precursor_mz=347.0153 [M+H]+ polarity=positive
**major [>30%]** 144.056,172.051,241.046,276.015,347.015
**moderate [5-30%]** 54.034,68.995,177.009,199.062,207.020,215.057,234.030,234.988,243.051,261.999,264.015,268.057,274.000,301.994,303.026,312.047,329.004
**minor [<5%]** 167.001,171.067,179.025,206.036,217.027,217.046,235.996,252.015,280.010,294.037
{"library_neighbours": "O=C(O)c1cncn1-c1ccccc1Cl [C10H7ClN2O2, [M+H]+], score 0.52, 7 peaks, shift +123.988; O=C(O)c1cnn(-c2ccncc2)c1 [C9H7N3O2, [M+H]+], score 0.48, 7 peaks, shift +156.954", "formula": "C12H6ClF3N4O3", "fragments": "303.026 C11H7ClF3N4O+, 243.051 C11H7N4O3+, 199.062 C10H7N4O+", "class": "Organoheterocyclic compounds > Benzimidazoles", "smiles": "n1(-c2nc3cc(OC(F)(F)F)c(Cl)cc3[nH]2)cc(C(=O)O)cn1", "instrument": "Orbitrap ID-X, MSn scans merged into one pseudo-MS2", "collision_energy": "stepped or merged NCE 20/40/45/60"}
